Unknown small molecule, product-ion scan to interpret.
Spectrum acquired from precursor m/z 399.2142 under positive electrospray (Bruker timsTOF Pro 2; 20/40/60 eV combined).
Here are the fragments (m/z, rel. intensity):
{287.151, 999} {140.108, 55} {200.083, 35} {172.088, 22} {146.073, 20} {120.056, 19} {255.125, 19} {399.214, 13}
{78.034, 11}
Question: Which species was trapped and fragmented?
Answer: [M+H]+
Question: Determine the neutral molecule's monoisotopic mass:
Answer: 398.2066
Question: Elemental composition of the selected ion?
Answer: C20H27N6O3+
Question: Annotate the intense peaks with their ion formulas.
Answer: 287.151 C15H19N4O2+; 200.083 C11H10N3O+; 140.108 C8H14NO+
Question: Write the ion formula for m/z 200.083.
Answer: C11H10N3O+
Question: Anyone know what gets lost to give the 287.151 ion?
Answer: C5H8N2O
Question: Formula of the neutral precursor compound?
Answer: C20H26N6O3
Question: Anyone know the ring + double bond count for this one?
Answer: 11
Question: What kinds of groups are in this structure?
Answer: methoxy; tertiary amine; pyridine; piperidine
Question: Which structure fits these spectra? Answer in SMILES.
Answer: COC1(c2nc(-c3ccccn3)no2)CCN(C(C)c2nc(C(C)C)no2)CC1
